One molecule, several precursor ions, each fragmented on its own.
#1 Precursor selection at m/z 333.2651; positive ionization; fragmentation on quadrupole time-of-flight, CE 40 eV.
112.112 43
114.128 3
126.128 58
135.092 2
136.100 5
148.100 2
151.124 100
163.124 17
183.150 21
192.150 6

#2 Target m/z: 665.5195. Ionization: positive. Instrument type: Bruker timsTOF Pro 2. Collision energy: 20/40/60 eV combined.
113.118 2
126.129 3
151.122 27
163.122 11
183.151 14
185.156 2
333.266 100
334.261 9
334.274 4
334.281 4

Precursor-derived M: 332.2578 from 333.2651 as [M+H]+, 332.2561 from 665.5195 as [2M+H]+.
{"formula": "C19H32N4O", "fragments": "from the [M+H]+ precursor, 183.150 C10H19N2O+; 163.124 C10H15N2+; 151.124 C9H15N2+; 126.128 C8H16N+; 112.112 C7H14N+", "smiles": "CC1CC(C)CN(C(=O)CN2CCc3c(nc(C(C)C)n3C)C2)C1"}
